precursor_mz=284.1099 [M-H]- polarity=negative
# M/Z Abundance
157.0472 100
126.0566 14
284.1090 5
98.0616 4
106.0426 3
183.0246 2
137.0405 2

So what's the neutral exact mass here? 285.1176
MolecularFormula: C14H17F2NO3
Peak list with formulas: 157.0472 C8H7F2O-, 98.0616 C5H8NO-
Structural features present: amide, alcohol, benzene ring
Resolved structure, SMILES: O=C(Cc1ccc(OC(F)F)cc1)NCC1(O)CCC1
Which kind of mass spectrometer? Bruker timsTOF Pro 2
Collision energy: 20 eV
CCS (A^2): 166.4
